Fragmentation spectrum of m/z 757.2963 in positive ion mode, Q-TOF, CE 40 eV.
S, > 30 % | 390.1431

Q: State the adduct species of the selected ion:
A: [2M+Na]+
Q: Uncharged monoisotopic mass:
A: 367.1532
Q: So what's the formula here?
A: C20H21N3O4
Q: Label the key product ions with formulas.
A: 390.1431 C20H21N3NaO4+
